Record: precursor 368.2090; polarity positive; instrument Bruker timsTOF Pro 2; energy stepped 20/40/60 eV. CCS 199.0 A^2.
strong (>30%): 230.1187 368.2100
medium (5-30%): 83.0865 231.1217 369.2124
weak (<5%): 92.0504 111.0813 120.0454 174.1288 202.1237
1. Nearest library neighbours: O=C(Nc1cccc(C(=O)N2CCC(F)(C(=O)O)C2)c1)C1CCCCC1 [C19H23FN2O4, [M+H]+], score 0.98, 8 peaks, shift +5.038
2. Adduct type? [M+H]+
3. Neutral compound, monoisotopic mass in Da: 367.2008
4. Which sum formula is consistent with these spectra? C20H25N5O2
5. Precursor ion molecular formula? C20H26N5O2+
6. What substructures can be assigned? amide; benzene ring; pyrimidine
7. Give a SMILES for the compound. C1CCCC(C(=O)Nc2cccc(C(=O)Nc3cncnc3N(C)C)c2)C1
